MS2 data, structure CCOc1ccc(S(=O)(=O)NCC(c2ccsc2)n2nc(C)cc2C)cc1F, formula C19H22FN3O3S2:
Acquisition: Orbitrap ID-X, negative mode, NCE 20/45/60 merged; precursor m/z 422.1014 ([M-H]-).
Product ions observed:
422.1006:79[C19H21FN3O3S2-] 218.0283:39 203.0174:11 201.9971:9 191.0638:44[C10H11N2S-] 188.9891:19 176.0406:3[C9H8N2S-] 173.9784:7 157.0762:7 126.0115:3 125.0275:25 111.0244:7 107.0607:3[C6H7N2-] 95.0608:100[C5H7N2-] 82.9954:24[C4H3S-]
